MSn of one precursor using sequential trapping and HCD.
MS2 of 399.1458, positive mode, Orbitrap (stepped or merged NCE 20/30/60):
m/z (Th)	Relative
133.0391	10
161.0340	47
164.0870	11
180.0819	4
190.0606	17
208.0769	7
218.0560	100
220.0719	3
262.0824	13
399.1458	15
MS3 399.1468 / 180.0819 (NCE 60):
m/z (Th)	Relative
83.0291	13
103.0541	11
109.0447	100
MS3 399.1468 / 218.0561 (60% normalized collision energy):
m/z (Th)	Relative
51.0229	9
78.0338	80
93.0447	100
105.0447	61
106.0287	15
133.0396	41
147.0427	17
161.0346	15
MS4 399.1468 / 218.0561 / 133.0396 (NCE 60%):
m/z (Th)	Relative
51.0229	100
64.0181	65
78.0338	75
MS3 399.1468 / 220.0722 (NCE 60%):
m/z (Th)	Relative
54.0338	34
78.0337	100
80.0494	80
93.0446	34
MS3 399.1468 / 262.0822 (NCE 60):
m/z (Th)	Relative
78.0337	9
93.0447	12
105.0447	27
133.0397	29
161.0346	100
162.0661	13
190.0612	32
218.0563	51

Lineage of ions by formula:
C20H20FN4O4+, minus C10H9N3O3 gives C10H11FNO+
C20H20FN4O4+, minus C10H12FNO gives C10H8N3O3+
C20H20FN4O4+, minus C10H10FNO gives C10H10N3O3+
C20H20FN4O4+, minus C8H8FN gives C12H12N3O4+
How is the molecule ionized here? [M+H]+. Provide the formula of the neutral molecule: C20H19FN4O4. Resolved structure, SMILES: Cn1c(=O)c2cc(C(=O)N3CCOC(c4ccccc4F)C3)cnc2n(C)c1=O.
